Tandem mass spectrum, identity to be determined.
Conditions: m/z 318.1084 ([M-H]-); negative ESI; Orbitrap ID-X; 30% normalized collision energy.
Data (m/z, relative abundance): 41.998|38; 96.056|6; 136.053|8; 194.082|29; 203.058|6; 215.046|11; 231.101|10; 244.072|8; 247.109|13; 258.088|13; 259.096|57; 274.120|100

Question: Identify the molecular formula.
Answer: C15H17N3O5
Question: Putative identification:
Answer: 2-[4-(3,5-dimethoxy-4-methylbenzamido)-1H-pyrazol-1-yl]acetic acid
Question: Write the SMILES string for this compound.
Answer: COc1cc(C(=O)Nc2cnn(CC(=O)O)c2)cc(OC)c1C
